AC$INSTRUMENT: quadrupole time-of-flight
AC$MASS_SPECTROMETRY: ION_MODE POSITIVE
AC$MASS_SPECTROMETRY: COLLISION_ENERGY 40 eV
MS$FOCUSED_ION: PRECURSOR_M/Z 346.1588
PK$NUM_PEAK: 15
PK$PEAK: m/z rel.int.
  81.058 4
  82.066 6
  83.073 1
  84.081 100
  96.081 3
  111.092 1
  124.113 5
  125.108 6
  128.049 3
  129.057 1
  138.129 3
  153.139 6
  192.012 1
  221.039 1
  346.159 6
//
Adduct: [M+H]+
Formula: C18H23N3O2S
Fragments: 153.139 C9H17N2+, 84.081 C5H10N+, 82.066 C5H8N+
Rdbe: 9
Smiles: c1cc(S(=O)(=O)N2CC3CCCN3CC2CC)c2ccncc2c1
